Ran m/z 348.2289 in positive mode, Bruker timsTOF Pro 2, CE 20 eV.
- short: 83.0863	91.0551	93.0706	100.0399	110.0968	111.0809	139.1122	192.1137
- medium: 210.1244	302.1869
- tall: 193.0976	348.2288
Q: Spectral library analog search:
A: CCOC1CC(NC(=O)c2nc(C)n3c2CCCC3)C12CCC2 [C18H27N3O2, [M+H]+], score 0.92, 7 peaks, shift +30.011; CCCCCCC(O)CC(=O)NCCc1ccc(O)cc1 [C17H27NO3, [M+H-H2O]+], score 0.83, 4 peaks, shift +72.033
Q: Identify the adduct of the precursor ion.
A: [M+H]+
Q: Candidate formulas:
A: C19H29N3O3 (+2.1 ppm), C17H28F3N3O (+9.1 ppm), C24H29NO (-9.5 ppm); 20 CHNOPSFCl formulas within 10 ppm
Q: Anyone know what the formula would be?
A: C19H29N3O3
Q: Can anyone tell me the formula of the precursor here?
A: C19H30N3O3+
Q: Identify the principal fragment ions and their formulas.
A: 302.1869 C17H24N3O2+, 210.1244 C10H16N3O2+, 193.0976 C10H13N2O2+
Q: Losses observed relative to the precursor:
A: C2H6O (ethanol) to 302.1869
Q: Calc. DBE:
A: 7
Q: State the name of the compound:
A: 3-(5-cyclopentyl-1,3,4-oxadiazol-2-yl)-N-{3-ethoxyspiro[3.3]heptan-1-yl}propanamide
Q: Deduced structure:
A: CCOC1CC(NC(=O)CCc2nnc(C3CCCC3)o2)C12CCC2
